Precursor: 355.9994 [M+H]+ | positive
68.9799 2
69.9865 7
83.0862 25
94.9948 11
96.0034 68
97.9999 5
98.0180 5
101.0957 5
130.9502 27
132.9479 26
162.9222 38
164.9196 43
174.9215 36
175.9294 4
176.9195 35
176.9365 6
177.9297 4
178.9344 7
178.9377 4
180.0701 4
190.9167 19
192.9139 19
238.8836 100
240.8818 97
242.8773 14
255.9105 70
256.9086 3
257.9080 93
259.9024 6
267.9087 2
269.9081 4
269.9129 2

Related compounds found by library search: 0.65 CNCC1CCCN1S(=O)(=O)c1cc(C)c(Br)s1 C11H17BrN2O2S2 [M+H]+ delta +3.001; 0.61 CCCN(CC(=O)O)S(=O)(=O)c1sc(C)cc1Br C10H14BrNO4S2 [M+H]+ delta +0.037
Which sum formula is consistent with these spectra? C11H18BrNO3S2
Ion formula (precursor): C11H19BrNO3S2+
Formula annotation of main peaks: 255.9105 C5H7BrNO2S2+, 238.8836 C5H4BrO2S2+, 96.0034 C5H4S+
Structure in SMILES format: Cc1cc(S(=O)(=O)NC(CO)C(C)(C)C)sc1Br
Instrument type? Bruker timsTOF Pro 2
Collision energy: stepped 20/40/60 eV
Collision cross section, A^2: 167.7
